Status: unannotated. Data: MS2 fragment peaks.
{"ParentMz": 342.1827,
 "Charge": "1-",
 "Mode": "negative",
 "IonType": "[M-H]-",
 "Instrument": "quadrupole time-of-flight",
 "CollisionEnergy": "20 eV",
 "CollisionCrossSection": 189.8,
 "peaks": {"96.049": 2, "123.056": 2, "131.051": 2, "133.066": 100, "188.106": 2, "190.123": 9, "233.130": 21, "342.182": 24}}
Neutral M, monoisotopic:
343.1896
Formula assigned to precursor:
C19H24N3O3-
Assign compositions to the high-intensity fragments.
233.130 C13H17N2O2-; 190.123 C12H16NO-; 133.066 C9H9O-
Give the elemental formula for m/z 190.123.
C12H16NO-
Which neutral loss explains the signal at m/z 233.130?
C6H7NO
Which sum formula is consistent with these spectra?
C19H25N3O3
Sum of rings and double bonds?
9
List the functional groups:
urea, benzene ring, morpholine
Propose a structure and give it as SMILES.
c1cccc(CCC2CN(C(=O)NCc3c(C)noc3C)CCO2)c1
Which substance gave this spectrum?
N-[(3,5-dimethyl-1,2-oxazol-4-yl)methyl]-2-(2-phenylethyl)morpholine-4-carboxamide
